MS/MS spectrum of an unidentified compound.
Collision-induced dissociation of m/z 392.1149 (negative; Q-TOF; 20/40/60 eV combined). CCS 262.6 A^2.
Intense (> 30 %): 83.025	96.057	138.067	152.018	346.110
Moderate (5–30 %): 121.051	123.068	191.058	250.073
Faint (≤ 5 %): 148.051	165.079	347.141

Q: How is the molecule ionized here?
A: [M+HCOO]-
Q: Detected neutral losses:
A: CH2O2 (formic acid from the adduct) to 346.110
Q: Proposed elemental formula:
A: C14H17N7O2S
Q: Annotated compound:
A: 3-{5-methyl-1-[(5-methyl-1,2,4-oxadiazol-3-yl)methyl]-1H-1,2,3-triazol-4-yl}-1-[1-(thiophen-2-yl)ethyl]urea
Q: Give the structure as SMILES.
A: Cc1nc(Cn2nnc(NC(=O)NC(C)c3cccs3)c2C)no1
